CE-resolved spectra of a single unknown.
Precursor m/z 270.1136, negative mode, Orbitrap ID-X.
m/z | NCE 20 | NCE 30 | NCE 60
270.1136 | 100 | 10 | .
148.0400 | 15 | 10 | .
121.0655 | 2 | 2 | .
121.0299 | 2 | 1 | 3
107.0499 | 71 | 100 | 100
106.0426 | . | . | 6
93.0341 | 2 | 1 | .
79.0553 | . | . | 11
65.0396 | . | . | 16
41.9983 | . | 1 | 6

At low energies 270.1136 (C16H16NO3-) dominates the spectrum; 107.0499 (C7H7O-) does so at high energies.
Ion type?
[M-H]-
Fragment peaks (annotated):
148.0400 C8H6NO2-, 107.0499 C7H7O-, 79.0553 C6H7-, 65.0396 C5H5-
So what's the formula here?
C16H17NO3
Compound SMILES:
COc1cccc(CNC(=O)Cc2cccc(O)c2)c1
